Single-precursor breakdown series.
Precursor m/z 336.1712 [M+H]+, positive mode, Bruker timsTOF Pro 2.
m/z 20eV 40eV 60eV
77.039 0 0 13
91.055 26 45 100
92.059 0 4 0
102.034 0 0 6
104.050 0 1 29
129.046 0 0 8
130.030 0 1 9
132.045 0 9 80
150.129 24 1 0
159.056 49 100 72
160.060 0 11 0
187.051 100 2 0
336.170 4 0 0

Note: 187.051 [C10H7N2O2+] is the top peak at low CE, replaced by 91.055 [C7H7+] once the energy is high.
Question: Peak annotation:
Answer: 187.051 C10H7N2O2+; 159.056 C9H7N2O+; 150.129 C10H16N+; 132.045 C8H6NO+; 104.050 C7H6N+; 91.055 C7H7+; 77.039 C6H5+
Question: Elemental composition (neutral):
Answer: C20H21N3O2
Question: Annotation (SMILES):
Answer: CC(C)N(Cc1ccccc1)C(=O)Cn1ncc2ccccc2c1=O
